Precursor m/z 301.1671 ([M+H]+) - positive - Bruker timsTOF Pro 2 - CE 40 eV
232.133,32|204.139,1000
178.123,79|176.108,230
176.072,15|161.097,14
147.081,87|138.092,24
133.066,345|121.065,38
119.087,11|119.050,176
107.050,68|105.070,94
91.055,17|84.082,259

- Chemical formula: C16H20N4O2
- Note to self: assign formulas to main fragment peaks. 176.108 C11H14NO+, 107.050 C7H7O+, 84.082 C5H10N+
- Top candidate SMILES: Cc1nnc(CC2CCC(NC(=O)c3cccnc3C)C2)o1
